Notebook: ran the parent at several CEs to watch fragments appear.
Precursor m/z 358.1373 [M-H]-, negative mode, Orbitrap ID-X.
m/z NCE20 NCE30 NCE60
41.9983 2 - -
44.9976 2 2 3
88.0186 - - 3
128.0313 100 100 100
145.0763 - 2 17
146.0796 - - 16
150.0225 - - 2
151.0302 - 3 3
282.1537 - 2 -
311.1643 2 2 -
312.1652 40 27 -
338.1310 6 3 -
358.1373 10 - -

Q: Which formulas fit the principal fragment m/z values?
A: 128.0313 C6H4F2N-
Q: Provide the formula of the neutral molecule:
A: C19H19F2N3O2
Q: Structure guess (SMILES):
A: Cc1ccc(N2CC(CNC(=O)Nc3c(F)cccc3F)CC2=O)cc1
